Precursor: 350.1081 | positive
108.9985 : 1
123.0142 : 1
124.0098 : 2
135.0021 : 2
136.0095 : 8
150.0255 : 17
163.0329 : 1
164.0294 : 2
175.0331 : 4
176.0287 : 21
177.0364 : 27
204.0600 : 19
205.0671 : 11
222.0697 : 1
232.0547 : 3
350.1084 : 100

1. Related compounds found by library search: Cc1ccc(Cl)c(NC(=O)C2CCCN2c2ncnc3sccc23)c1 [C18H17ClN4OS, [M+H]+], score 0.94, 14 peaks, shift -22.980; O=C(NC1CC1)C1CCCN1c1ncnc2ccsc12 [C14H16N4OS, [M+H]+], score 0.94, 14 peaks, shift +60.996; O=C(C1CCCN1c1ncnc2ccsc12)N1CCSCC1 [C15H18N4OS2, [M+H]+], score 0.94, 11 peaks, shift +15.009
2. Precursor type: [M+H]+
3. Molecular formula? C18H15N5OS
4. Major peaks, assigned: 204.0600 C10H10N3S+; 176.0287 C8H6N3S+; 175.0331 C9H7N2S+; 136.0095 C6H4N2S+
5. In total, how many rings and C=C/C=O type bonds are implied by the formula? 14
6. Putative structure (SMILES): N#Cc1ccc(NC(=O)C2CCCN2c2ncnc3sccc23)cc1
7. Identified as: N-(4-cyanophenyl)-1-{thieno[2,3-d]pyrimidin-4-yl}pyrrolidine-2-carboxamide
8. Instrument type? Bruker timsTOF Pro 2
9. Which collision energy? 20/40/60 eV combined
10. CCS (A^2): 189.6
